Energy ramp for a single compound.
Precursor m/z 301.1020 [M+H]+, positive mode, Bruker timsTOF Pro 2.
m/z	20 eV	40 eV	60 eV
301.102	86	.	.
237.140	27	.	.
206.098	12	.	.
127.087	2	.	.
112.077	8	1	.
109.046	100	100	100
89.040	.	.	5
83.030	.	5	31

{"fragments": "109.046 C7H6F+", "formula": "C13H17FN2O3S", "smiles": "CN1CC(NS(=O)(=O)Cc2cccc(F)c2)CCC1=O"}
